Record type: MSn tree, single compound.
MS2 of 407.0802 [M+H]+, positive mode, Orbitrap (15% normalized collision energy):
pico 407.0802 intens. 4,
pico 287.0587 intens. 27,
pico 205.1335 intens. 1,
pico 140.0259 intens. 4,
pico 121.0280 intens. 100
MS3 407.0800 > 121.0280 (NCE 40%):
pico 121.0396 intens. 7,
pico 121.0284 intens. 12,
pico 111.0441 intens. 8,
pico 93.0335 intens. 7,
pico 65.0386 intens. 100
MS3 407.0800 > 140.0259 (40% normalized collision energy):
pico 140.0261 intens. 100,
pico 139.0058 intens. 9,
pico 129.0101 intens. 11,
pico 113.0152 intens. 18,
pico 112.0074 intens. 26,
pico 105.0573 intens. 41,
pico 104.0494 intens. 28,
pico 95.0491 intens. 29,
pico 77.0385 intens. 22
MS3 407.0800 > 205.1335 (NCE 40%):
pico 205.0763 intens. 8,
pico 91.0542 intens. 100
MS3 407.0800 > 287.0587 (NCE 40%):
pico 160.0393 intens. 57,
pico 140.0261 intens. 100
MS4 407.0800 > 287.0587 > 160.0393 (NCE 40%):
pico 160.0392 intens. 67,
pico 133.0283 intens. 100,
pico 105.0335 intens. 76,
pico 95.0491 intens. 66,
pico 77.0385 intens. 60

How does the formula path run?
C22H16ClN2O4+ -(C15H11ClN2O2)-> C7H5O2+
C22H16ClN2O4+ -(C15H9NO4)-> C7H7ClN+
C22H16ClN2O4+ -(C7H4O2)-> C15H12ClN2O2+ -(C6H6ClN)-> C9H6NO2+
Formula: C22H15ClN2O4
Structure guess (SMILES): O=C(Nc1ccc(Cl)cc1CN1C(=O)c2ccccc2C1=O)c1ccccc1O
What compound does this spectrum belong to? CPPHA
